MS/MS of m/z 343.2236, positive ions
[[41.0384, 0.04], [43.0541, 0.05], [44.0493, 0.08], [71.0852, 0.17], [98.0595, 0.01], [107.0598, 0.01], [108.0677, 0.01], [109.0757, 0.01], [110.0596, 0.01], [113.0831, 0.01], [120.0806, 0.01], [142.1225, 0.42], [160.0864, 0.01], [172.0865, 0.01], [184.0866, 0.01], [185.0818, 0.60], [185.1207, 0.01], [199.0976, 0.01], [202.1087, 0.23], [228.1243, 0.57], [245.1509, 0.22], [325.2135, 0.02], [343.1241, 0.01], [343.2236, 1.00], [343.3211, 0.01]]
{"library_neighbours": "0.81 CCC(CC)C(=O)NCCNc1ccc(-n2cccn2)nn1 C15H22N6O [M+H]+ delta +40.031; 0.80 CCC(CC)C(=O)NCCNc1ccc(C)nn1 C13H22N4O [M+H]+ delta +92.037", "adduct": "[M+H]+", "candidate_formulas": "C14H31FN2O6 (-0.9 ppm), C18H26N6O (-1.4 ppm), C20H29F3O (-2.1 ppm), C17H30N2O5 (+2.5 ppm); 13 CHNOPSFCl formulas within 5 ppm", "formula": "C18H26N6O", "smiles": "CCC(CC)C(=O)NCCNc1ccc(Nc2cccc(C)n2)nn1", "instrument": "Orbitrap ID-X", "collision_energy": "stepped or merged NCE 20/45/60"}
